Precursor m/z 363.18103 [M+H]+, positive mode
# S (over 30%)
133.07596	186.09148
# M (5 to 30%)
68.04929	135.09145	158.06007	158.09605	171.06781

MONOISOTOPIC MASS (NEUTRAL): 362.1743. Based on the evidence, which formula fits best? C21H22N4O2. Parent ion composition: C21H23N4O2+. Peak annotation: 186.09148 C12H12NO+; 158.06007 C10H8NO+; 133.07596 C8H9N2+. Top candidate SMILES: Cc1cc(C(=O)N2CCCC(c3nc4ccccc4o3)C2)nc(C2CC2)n1. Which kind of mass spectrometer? Orbitrap ID-X. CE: NCE 60%.
